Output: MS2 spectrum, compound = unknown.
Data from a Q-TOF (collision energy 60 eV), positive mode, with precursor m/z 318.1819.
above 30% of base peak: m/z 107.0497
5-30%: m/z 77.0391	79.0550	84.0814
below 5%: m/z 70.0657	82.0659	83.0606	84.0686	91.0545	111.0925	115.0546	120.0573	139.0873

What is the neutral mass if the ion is [M+H]+? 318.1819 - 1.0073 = 317.1746 Da.
Exam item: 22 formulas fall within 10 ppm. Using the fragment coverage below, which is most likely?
C10H23N9OS 0.0 ppm, 98%
C14H24FN3O4 -1.5 ppm, 98%
C17H23N3O3 +2.2 ppm, 100%
C15H20FN7 -5.7 ppm, 98%
Note: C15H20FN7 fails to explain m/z 139.0873, but C17H23N3O3 accounts for it as C7H11N2O+.
Given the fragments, C17H23N3O3 is the most plausible formula (+2.2 ppm; RDBE 8).
Annotated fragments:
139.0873 C7H11N2O+, loss of C10H13NO2
107.0497 C7H7O+, loss of C10H17N3O2; hydroxybenzyl
84.0814 C5H10N+, loss of C12H14N2O3
79.0550 C6H7+, loss of C11H17N3O3
77.0391 C6H5+, loss of C11H19N3O3; phenyl
It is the C17H23N3O3 compound drawn as CC(Cc1ccc(O)cc1)NC(=O)N1CCN(C2CC2)C(=O)C1.
